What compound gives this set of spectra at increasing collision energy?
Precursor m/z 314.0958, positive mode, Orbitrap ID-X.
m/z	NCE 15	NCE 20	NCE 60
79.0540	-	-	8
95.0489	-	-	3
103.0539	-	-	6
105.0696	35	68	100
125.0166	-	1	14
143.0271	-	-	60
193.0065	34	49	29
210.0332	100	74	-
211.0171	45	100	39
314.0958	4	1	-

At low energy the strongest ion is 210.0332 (C8H8N3O2S+), but at high energy 105.0696 (C8H9+) outgrows it.
Name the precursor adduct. [M+H]+
What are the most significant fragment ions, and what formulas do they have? 210.0332 C8H8N3O2S+, 193.0065 C8H5N2O2S+, 125.0166 C5H5N2S+, 105.0696 C8H9+
Give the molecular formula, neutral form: C16H15N3O2S
Proposed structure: Cc1csc2ncc(C(=O)NC(C)c3ccccc3)c(=O)n12
